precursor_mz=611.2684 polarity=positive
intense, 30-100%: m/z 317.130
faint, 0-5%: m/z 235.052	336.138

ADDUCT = [2M+Na]+
FORMULA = C15H22N2O2S
INSTRUMENT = Bruker timsTOF Pro 2
COLLISION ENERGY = 20/40/60 eV combined
CCS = 247.5
